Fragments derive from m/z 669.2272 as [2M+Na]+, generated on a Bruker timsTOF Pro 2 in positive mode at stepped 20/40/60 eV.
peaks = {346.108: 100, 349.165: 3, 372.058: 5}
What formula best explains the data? C17H14FN5O
